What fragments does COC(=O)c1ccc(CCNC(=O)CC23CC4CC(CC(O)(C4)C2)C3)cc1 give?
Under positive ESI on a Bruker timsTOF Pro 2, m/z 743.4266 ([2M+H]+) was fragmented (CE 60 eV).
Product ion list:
MINOR (≤ 5 %): 298.146
MODERATE (5–30 %): 93.070, 131.050, 133.102, 148.077, 149.133, 175.113, 180.102, 206.082, 266.119, 322.181
MAJOR (> 30 %): 354.206
CCS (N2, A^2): 265.1
